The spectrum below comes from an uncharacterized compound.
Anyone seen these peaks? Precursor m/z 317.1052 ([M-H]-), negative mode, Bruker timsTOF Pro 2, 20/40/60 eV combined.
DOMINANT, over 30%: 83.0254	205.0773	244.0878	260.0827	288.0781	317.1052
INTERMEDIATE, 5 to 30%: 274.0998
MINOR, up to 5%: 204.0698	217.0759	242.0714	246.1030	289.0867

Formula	C18H14N4O2
Groups	amide, lactam, benzene ring, pyridine
Smiles	c1(-c2cccnc2)cc(C(=O)N2CNC(=O)C2)c2ccccc2n1
